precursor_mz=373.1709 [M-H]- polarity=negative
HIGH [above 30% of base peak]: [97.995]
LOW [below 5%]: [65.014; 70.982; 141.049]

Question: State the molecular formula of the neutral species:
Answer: C19H26N4O2S
Question: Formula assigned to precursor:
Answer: C19H25N4O2S-
Question: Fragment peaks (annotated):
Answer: 141.049 C6H9N2S-; 97.995 C3H2N2S-
Question: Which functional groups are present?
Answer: tertiary amine; urea; benzene ring; morpholine; thiazole
Question: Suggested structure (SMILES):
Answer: c1ccccc1C(CN1CCOCC1)NC(=O)Nc1ncc(C(C)C)s1
Question: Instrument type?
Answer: Bruker timsTOF Pro 2
Question: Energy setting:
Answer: 60 eV
Question: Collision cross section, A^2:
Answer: 200.5
